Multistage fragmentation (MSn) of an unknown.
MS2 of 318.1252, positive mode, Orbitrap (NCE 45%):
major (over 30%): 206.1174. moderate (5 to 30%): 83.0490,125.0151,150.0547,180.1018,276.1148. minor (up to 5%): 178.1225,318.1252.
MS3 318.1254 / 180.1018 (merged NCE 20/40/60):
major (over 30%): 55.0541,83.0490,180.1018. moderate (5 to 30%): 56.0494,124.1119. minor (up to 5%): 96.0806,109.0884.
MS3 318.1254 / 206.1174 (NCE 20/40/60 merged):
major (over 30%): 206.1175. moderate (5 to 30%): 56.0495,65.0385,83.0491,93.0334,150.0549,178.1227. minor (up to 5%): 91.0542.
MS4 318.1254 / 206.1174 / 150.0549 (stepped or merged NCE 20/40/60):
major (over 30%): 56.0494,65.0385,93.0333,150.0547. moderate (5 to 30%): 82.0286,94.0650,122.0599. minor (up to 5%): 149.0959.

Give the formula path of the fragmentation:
C18H21ClNO2+, minus C8H7Cl gives C10H14NO2+
C18H21ClNO2+, minus C6H5Cl gives C12H16NO2+, minus C4H8 gives C8H8NO2+
Adduct	[M+H]+
Formula	C18H20ClNO2
Smiles	CN1C(=O)CC(c2ccc(Cl)cc2)C2=C1CC(C)(C)CC2=O
